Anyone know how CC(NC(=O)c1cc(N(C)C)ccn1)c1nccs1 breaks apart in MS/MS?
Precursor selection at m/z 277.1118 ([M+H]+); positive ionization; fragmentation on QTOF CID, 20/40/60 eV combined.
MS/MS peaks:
79.042: 10% / 81.057: 5% / 92.050: 4% / 93.058: 5% / 94.065: 7% / 95.061: 4% / 105.045: 3% / 106.053: 13% / 112.022: 87% / 121.076: 100% / 148.087: 8% / 149.071: 13% / 166.098: 70% / 192.114: 26% / 277.112: 66%
Ion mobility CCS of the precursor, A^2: 164.0
